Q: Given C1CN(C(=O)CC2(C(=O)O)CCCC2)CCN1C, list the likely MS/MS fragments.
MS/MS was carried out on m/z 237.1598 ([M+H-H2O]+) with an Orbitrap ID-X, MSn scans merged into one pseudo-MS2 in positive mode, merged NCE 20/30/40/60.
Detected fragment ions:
m/z, height
42.034, 3
44.049, 7
58.065, 27
67.054, 4
70.029, 4
70.065, 3
79.054, 14
81.070, 50
85.076, 3
99.092, 7
101.107, 86
109.065, 3
127.086, 21
166.123, 11
209.165, 43
237.160, 100
